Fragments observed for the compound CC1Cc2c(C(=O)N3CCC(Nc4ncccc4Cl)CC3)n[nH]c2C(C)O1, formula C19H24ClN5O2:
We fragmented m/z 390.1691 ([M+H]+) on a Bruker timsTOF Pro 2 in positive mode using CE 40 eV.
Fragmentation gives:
84.082 26 C5H10N+
135.056 144 C7H7N2O+
179.082 999 C9H11N2O2+
